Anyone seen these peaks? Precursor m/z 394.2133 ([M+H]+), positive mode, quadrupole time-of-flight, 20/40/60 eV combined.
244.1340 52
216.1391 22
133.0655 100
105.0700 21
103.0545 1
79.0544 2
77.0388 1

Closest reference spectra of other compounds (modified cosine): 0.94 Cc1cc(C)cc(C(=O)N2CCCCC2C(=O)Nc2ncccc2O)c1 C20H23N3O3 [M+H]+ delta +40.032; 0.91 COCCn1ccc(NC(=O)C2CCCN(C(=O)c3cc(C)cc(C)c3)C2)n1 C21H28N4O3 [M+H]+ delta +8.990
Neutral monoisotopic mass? 393.2052
Assigned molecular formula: C23H27N3O3
Structure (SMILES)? Cc1cc(C)cc(C(=O)N2CCCCC2C(=O)NCc2cccc(C(N)=O)c2)c1
